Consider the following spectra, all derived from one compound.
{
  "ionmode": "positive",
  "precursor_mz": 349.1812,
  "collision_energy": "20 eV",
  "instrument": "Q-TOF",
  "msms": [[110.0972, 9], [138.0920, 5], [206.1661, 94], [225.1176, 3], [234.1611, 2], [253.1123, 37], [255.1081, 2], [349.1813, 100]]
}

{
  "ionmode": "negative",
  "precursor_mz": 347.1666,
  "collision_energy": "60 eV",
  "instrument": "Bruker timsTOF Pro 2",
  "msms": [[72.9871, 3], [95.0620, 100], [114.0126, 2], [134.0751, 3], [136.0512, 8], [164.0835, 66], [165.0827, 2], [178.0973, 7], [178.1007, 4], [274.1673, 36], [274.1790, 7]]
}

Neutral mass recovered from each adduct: 348.1739 from 349.1812 as [M+H]+, 348.1739 from 347.1666 as [M-H]-.
- Deduce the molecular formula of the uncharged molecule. C16H24N6OS
- Annotate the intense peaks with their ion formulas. from the [M+H]+ precursor, 253.1123 C11H17N4OS+; 206.1661 C12H20N3+; 138.0920 C8H12NO+; 110.0972 C7H12N+
- Which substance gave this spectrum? 2-{2-[(3,5-dimethyl-1H-pyrazol-1-yl)methyl]piperidin-1-yl}-N-(5-methyl-1,3,4-thiadiazol-2-yl)acetamide
- Structure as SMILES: Cc1cc(C)n(CC2CCCCN2CC(=O)Nc2nnc(C)s2)n1
